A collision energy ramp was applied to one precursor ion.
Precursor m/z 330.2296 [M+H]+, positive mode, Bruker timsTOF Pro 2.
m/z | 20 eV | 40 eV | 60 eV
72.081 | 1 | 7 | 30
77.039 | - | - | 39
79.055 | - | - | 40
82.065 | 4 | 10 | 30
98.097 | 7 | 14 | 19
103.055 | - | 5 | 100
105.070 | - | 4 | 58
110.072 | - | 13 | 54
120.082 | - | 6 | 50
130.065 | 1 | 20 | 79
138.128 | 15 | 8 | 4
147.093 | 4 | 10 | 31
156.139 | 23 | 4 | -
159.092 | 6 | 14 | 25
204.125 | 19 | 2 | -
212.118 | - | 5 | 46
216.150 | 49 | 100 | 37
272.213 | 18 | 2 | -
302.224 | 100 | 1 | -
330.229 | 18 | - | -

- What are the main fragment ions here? 204.125 C10H14N5+, 156.139 C9H18NO+, 138.128 C9H16N+, 120.082 C8H10N+, 105.070 C8H9+, 103.055 C8H7+, 98.097 C6H12N+, 82.065 C5H8N+
- Which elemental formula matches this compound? C18H27N5O
- Resolved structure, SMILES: Cc1cccc(C)c1-n1nnnc1CNC1CC(C)(C)OC1(C)C
